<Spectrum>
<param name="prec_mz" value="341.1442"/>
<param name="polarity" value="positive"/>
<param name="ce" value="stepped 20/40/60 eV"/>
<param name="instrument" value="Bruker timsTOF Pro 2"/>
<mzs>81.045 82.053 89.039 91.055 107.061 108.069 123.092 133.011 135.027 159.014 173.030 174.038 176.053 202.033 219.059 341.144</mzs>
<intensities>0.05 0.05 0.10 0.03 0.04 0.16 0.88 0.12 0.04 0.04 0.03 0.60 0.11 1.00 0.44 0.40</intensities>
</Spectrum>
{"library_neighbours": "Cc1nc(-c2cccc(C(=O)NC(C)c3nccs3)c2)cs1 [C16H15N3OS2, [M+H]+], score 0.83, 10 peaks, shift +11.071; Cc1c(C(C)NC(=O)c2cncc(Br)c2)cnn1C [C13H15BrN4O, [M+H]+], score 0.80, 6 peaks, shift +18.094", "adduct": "[M+H]+", "formula": "C18H20N4OS", "groups": "amide; benzene ring; imidazole; thiazole", "smiles": "Cc1nc(-c2ccc(C(=O)NC(c3ncc[nH]3)C(C)C)cc2)cs1", "name": "N-[(1S)-1-(1H-imidazol-2-yl)-2-methylpropyl]-4-(2-methyl-1,3-thiazol-4-yl)benzamide"}
